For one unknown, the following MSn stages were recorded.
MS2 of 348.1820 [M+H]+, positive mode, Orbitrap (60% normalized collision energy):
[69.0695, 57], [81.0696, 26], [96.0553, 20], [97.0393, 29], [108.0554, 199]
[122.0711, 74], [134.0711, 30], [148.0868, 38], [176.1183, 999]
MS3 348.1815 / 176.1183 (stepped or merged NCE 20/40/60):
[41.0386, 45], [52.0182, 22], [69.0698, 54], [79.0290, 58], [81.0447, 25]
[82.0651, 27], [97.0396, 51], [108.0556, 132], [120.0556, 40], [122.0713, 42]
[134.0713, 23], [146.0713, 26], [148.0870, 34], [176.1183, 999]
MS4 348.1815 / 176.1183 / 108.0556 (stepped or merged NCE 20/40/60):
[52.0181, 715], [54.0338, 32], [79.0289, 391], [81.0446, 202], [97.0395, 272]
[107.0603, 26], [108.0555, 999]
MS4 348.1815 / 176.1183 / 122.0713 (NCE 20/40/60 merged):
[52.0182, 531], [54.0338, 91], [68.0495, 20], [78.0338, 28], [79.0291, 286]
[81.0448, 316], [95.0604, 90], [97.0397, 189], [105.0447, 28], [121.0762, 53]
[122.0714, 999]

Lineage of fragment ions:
C20H22N5O+, minus C10H8N2O gives C10H14N3+, minus C5H8 gives C5H6N3+
C20H22N5O+, minus C10H8N2O gives C10H14N3+, minus C4H6 gives C6H8N3+
FORMULA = C20H21N5O
SMILES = c1ccc(-c2cc(OCC3CCN(c4cnccn4)CC3)ncn2)cc1
